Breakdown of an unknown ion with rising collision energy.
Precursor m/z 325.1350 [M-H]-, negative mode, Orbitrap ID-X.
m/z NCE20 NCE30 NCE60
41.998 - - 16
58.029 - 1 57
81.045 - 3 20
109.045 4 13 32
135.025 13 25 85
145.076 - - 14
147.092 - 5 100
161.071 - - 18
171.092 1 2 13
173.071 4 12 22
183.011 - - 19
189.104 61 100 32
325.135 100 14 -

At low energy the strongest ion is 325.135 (C19H18FN2O2-), but at high energy 147.092 (C9H11N2-) outgrows it.
{"fragments": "189.104 C11H13N2O-; 173.071 C10H9N2O-; 171.092 C11H11N2-; 161.071 C9H9N2O-; 147.092 C9H11N2-; 145.076 C9H9N2-; 109.045 C7H6F-; 58.029 C2H4NO-", "formula": "C19H19FN2O2", "smiles": "CC(=O)Nc1cccc2c1CCCN2C(=O)Cc1cccc(F)c1"}
